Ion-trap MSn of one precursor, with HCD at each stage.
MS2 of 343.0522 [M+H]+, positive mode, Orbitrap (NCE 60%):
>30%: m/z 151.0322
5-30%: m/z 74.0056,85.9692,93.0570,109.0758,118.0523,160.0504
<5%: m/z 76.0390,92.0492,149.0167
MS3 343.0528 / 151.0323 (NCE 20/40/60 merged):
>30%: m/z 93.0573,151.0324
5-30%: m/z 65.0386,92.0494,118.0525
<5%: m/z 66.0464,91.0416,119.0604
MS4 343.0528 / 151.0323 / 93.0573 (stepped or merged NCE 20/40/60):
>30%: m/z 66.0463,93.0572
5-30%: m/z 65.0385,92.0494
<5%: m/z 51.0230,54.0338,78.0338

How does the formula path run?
C12H15N4O4S2+, minus C5H8N2O4S gives C7H7N2S+, minus CNS gives C6H7N+
1. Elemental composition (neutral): C12H14N4O4S2
2. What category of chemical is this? Benzenoids / Benzene and substituted derivatives
3. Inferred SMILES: COC(=O)N=C(S)Nc1ccccc1NC(S)=NC(=O)OC
